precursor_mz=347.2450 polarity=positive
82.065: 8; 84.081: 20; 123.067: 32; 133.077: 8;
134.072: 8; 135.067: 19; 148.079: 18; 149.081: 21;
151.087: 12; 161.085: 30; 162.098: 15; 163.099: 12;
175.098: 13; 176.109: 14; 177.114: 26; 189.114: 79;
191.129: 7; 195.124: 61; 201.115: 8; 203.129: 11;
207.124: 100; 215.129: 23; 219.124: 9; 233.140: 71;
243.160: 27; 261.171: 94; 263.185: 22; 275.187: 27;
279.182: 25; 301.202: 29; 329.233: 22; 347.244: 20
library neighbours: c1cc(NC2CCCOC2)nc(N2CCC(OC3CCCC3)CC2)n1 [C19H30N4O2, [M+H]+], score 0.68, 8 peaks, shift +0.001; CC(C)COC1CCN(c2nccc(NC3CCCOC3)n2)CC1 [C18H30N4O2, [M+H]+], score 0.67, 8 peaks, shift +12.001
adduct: [M+H]+
candidate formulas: C16H31FN4O3 (-0.9 ppm), C17H35N2O3P (-2.3 ppm), C19H30N4O2 (+2.4 ppm), C14H30F4N4O (+6.2 ppm), C17H29F3N4 (+9.5 ppm); 16 CHNOPSFCl formulas within 10 ppm
formula: C19H30N4O2
precursor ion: C19H31N4O2+
fragments: 261.171 C14H21N4O+; 233.140 C12H17N4O+; 207.124 C10H15N4O+; 195.124 C9H15N4O+; 189.114 C10H13N4+
smiles: OCC1CCCN1c1cc(N2CCC(OC3CCCC3)CC2)ncn1
instrument: Bruker timsTOF Pro 2
collision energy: 60 eV
ccs: 194.3
